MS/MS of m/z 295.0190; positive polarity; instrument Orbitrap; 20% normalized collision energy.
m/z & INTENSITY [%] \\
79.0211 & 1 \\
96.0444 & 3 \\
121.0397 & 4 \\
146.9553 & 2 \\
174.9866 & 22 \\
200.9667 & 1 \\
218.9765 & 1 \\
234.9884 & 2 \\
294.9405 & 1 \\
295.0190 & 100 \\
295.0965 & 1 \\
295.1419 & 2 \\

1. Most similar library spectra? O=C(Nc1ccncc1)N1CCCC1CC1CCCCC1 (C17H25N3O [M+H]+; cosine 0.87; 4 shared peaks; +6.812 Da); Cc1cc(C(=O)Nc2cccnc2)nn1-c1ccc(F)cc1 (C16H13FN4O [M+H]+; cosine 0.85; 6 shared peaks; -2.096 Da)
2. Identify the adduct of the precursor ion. [M+H]+
3. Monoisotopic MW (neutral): 294.0116
4. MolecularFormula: C11H11BrN4O
5. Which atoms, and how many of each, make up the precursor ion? C11H12BrN4O+
6. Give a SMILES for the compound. c1ncccc1NC(=O)c1nn(CC)cc1Br
